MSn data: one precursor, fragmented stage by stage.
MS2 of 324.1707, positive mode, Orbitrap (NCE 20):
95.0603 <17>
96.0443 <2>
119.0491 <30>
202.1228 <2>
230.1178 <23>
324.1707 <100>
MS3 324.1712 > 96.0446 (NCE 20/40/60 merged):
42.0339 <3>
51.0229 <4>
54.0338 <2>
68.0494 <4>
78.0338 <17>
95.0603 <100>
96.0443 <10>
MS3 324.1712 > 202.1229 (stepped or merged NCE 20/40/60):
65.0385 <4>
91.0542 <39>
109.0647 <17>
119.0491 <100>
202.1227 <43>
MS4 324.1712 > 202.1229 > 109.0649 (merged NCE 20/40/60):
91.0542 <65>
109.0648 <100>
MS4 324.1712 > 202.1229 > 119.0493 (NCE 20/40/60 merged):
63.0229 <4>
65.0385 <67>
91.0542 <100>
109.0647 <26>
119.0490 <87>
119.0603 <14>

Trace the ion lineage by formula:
C19H22N3O2+ -(C14H16N2O)-> C5H6NO+
C19H22N3O2+ -(C6H6N2O)-> C13H16NO+ -(C5H9N)-> C8H7O+
Question: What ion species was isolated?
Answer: [M+H]+
Question: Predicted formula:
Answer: C19H21N3O2
Question: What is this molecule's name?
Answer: 1-(4-methylbenzoyl)-N-(pyridin-4-yl)piperidine-3-carboxamide
Question: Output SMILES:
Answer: Cc1ccc(C(=O)N2CCCC(C(=O)Nc3ccncc3)C2)cc1
